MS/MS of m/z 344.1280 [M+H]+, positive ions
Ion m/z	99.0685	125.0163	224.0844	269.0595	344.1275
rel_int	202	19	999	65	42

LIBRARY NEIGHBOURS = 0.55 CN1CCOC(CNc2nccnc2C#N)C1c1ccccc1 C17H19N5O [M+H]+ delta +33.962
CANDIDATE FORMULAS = C9H20Cl2FN9 (+1.3 ppm), C17H18ClN5O (+2.1 ppm), C11H19F2N3O7 (+4.7 ppm), C11H23Cl2N5O3 (+8.5 ppm); 66 CHNOPSFCl formulas within 10 ppm
FORMULA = C17H18ClN5O
FRAGMENTS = 269.0595 C14H10ClN4+, 224.0844 C12H15ClNO+
SMILES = CN1CCOC(C(Nc2cnc(C#N)cn2)c2ccc(Cl)cc2)C1
INSTRUMENT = Bruker timsTOF Pro 2
COLLISION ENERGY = 20 eV
CCS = 196.2
